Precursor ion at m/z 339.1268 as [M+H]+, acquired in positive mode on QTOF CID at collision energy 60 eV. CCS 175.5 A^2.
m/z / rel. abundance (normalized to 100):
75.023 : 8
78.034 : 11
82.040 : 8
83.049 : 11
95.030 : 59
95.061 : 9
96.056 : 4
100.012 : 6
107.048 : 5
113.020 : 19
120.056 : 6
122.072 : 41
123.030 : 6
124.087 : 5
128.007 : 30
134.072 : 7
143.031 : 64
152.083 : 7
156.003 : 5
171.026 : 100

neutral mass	338.1190
precursor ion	C15H17F2N4O3+
fragments	171.026 C8H5F2O2+; 143.031 C7H5F2O+; 113.020 C6H3F2+; 95.030 C6H4F+; 78.034 C5H4N+
formula	C15H16F2N4O3
rdbe	9
groups	amide, methoxy, benzene ring, aryl fluoride
smiles	COc1ccc(F)c(C(=O)NCC2CCOC2c2ncn[nH]2)c1F
